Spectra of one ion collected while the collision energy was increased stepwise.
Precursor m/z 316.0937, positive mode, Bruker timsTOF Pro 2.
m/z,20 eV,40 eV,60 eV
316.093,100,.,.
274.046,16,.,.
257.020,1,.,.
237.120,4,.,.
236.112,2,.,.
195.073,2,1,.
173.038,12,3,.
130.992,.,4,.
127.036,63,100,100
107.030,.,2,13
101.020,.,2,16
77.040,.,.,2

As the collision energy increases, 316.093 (C13H16F2N3O2S+) gives way to 127.036 (C7H5F2+) as the dominant ion.
adduct	[M+H]+
formula	C13H15F2N3O2S
smiles	CC(C)n1cnc(S(=O)(=O)NCc2cc(F)ccc2F)c1
